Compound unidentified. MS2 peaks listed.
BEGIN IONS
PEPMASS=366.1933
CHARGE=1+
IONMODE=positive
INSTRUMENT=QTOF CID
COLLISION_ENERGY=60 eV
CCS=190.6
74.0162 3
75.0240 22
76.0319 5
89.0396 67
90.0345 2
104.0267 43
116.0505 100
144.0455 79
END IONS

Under [M+H]+, neutral M equals 366.1933 - 1.0073 = 365.1860 Da.
Even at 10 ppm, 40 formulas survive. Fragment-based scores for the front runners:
C20H23N5O2 +2.3 ppm, 100%
C15H24ClN9 +4.7 ppm, 100%
C19H27NO6 +6.0 ppm, 100%
Fragment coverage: C20H23N5O2 equals C15H24ClN9. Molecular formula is C20H23N5O2 (+2.3 ppm, RDBE 12).
Working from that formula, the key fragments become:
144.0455 C9H6NO+, loss of C11H18N4O
116.0505 C8H6N+, loss of C12H18N4O2
89.0396 C7H5+, loss of C13H19N5O2
76.0319 C6H4+, loss of C14H20N5O2
75.0240 C6H3+, loss of C14H21N5O2
74.0162 C6H2+, loss of C14H22N5O2
Suggested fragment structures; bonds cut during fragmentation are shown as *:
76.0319 *c1ccc(*)cc1
75.0240 *c1ccc(*)cc1
74.0162 *c1ccc(*)cc1
ID: c1cc(-n2ccnn2)ccc1C(=O)N1CC2CN(C(=O)C3CCC3)CC2C1  FORMULA: C20H23N5O2
